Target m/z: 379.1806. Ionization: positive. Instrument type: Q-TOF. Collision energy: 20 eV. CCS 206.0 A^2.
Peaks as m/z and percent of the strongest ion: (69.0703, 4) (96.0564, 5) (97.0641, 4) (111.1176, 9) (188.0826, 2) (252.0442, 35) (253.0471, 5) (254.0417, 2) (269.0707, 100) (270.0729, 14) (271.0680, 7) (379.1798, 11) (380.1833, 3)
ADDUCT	[M+H]+
FORMULA	C18H26N4O3S
SMILES	Cn1ncnc1COc1ccc(S(=O)(=O)NC2CCCCCCC2)cc1
NAME	N-cyclooctyl-4-[(1-methyl-1H-1,2,4-triazol-5-yl)methoxy]benzene-1-sulfonamide
